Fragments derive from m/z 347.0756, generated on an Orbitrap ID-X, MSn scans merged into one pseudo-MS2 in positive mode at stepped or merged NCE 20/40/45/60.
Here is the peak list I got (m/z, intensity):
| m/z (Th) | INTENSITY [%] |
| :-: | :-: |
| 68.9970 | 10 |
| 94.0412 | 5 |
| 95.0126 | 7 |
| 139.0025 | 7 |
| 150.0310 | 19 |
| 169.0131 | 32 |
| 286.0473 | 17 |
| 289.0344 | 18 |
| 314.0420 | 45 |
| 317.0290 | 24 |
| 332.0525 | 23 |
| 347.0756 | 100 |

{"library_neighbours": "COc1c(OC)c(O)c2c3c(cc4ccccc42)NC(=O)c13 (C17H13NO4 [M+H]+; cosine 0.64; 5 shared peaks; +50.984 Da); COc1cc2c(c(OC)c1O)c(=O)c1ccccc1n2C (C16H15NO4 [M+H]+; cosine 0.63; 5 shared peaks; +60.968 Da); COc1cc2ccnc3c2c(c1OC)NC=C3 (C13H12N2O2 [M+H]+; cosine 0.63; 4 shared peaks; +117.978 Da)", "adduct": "[M+H]+", "neutral_mass": "346.0689", "formula": "C17H14O8", "neutral_losses": "CH3 (a methyl radical) to 332.0525", "class": "Flavonoids", "np_class": "Shikimates and Phenylpropanoids > Flavonoids", "name": "Ganhuangenin", "smiles": "c1(OC)c(O)cc(O)c2c(=O)cc(-c3c(O)ccc(O)c3OC)oc12"}
